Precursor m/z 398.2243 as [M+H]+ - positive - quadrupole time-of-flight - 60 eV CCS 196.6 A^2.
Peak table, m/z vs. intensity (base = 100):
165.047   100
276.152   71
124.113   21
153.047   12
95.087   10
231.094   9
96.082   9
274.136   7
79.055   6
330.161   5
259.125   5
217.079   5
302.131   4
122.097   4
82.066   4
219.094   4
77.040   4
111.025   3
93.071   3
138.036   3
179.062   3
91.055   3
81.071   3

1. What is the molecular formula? C23H28FN3O2
2. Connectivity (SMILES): O=C(C1CC1C1CCC1)N1CCC2(CC1)CCN(c1nc3cc(F)ccc3o1)C2
3. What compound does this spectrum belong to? rac-8-[(1R,2S)-2-cyclobutylcyclopropanecarbonyl]-2-(5-fluoro-1,3-benzoxazol-2-yl)-2,8-diazaspiro[4.5]decane
